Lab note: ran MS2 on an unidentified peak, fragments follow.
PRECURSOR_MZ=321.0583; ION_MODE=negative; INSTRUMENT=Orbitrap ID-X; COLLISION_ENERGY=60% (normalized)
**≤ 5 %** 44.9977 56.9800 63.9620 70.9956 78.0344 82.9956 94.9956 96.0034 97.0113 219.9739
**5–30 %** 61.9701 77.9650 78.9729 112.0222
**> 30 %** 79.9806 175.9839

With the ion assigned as [M+HCOO]-, the free molecule has mass 321.0583 - 44.9982 = 276.0601.
Searched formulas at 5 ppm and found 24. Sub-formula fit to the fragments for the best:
C10H16N2O3S2 -0.5 ppm, 100%
C8H10F2N6OS -1.4 ppm, 78%
C11H9FN6S +2.7 ppm, 78%
C7H14F2N2O5S +3.4 ppm, 78%
Checked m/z 175.9839 again - fits C5H6NO2S2- under C10H16N2O3S2, nothing fits under C11H9FN6S.
Highest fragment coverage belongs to C10H16N2O3S2, which deviates by -0.5 ppm and has RDBE 4.
Peak-by-peak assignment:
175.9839 C5H6NO2S2-, loss of C6H11NO3
112.0222 C5H6NS-, loss of C6H11NO5S
79.9806 H2NO2S-, loss of C11H15NO3S
78.9729 HNO2S-, loss of C11H16NO3S
77.9650 NO2S-, loss of C11H17NO3S
63.9620 O2S-, loss of C11H17N2O3S
61.9701 NOS-, loss of C11H17NO4S
Matched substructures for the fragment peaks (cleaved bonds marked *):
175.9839 *c1cc(S(N)(=O)=O)c(C)s1
79.9806 *S(N)(=O)=O
78.9729 *S(N)(=O)=O
77.9650 *S(N)(=O)=O
So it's CCC(C)NC(=O)c1cc(S(N)(=O)=O)c(C)s1, which fits C10H16N2O3S2.
